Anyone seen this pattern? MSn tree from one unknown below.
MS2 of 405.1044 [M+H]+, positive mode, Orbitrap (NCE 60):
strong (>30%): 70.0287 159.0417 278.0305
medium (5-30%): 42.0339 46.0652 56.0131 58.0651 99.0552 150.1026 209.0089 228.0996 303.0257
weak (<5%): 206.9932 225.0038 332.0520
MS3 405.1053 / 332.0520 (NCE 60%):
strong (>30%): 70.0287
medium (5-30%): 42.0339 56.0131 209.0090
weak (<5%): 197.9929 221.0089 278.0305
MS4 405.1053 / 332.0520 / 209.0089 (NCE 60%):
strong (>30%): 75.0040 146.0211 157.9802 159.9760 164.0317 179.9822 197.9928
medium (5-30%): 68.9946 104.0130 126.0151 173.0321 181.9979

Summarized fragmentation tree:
C15H17ClF3N6O2+, minus C3H7NO gives C12H10ClF3N5O+, minus C5H5N3O gives C7H5ClF3N2+
Question: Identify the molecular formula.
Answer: C15H16ClF3N6O2
Question: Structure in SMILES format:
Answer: c1(Cl)cc(C(F)(F)F)cnc1N1CCn2c(nn(CC(=O)N(C)C)c2=O)C1
